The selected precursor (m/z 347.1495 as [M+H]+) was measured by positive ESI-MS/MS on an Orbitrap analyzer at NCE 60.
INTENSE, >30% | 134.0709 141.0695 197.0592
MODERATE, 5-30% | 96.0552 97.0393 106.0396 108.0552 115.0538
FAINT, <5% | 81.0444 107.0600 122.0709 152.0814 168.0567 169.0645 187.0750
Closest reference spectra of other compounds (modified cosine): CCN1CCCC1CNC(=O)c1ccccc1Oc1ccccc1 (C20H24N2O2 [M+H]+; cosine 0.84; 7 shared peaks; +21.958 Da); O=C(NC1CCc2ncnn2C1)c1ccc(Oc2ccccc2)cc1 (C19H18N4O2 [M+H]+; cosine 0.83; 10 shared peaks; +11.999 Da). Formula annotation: C20H18N4O2. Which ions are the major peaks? 197.0592 C13H9O2+, 141.0695 C11H9+, 134.0709 C7H8N3+, 108.0552 C5H6N3+, 97.0393 C4H5N2O+. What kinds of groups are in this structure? amide, benzene ring, pyrimidine. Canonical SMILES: c1ccnc(NC2CN(C(=O)c3ccc(Oc4ccccc4)cc3)C2)n1.
